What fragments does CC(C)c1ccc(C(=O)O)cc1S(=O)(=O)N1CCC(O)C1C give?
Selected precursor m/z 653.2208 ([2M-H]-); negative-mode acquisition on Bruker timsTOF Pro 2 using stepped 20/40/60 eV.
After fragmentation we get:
326.107	100
254.086	28
282.118	13
183.049	11
198.058	3
Ion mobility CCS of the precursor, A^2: 251.7
